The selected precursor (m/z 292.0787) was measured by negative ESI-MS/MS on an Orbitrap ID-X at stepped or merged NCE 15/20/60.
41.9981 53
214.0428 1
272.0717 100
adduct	[M-H]-
candidate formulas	C7H17F2N3O5S (+0.9 ppm), C15H13F2NO3 (-1.3 ppm), C10H14ClF2N5O (+1.6 ppm), C10H13F6NO2 (+3.2 ppm); 23 CHNOPSFCl formulas within 5 ppm
formula	C15H13F2NO3
diagnostic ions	41.9981 = cyanate
class	Diphenylethers
groups	amide, phenol, benzene ring, aryl fluoride
smiles	c1(F)cc(Oc2ccc(C(N)=O)cc2F)c(O)cc1CC
